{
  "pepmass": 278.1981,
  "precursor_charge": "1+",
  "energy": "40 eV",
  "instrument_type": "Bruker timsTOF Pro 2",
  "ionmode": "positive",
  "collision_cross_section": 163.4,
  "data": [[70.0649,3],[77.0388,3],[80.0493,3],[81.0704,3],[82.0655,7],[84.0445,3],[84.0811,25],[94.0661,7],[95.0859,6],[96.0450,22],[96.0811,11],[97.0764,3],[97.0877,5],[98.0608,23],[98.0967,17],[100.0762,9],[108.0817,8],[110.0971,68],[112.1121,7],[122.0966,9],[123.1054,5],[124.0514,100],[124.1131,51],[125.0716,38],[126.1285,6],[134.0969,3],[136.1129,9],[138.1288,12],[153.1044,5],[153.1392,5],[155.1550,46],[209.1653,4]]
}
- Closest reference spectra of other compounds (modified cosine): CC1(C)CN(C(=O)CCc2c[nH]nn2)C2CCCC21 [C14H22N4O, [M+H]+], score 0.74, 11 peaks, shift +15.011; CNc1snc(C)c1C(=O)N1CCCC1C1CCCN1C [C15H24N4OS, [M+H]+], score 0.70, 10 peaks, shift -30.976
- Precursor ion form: [M+H]+
- Formula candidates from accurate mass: C14H23N5O (+2.0 ppm), C11H24FN5O2 (-2.1 ppm), C14H31NS2 (+3.7 ppm), C12H28N3O2P (-3.9 ppm), C13H27NO5 (+6.9 ppm); 6 CHNOPSFCl formulas within 10 ppm
- Molecular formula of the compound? C14H23N5O
- Which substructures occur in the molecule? amide; tertiary amine; piperidine
- Connectivity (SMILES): CN1CCCC2CN(C(=O)Cc3cnnn3C)CCC21
